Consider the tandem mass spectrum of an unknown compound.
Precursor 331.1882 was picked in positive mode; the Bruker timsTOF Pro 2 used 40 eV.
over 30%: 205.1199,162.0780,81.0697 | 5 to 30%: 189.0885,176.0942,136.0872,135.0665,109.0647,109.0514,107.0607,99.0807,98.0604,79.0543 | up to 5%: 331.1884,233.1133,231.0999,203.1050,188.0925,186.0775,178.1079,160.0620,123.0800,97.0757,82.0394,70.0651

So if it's [M+H]+, the molecule itself is 331.1882 - 1.0073 = 330.1809 Da.
10 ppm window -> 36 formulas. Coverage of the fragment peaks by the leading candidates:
C16H22N6O2 +1.5 ppm, 100%
C14H27N4O3P -3.5 ppm, 99%
C15H26N2O6 +5.6 ppm, 96%
best_formula=C16H22N6O2 ppm_error=+1.5 rdbe=9
Can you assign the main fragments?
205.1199 C9H13N6+, loss of C7H10O2
189.0885 C8H9N6+, loss of C8H14O2
176.0942 C8H10N5+, loss of C8H13NO2
162.0780 C7H8N5+, loss of C9H15NO2
109.0647 C7H9O+, loss of C9H14N6O
99.0807 C6H11O+, loss of C10H12N6O
98.0604 C5H8NO+, loss of C11H15N5O
81.0697 C6H9+, loss of C10H14N6O2
79.0543 C6H7+, loss of C10H16N6O2
Verdict: O=C(N1CCN(c2cncc3ncnn23)CC1)C1(O)CCCCC1 (formula C16H22N6O2).
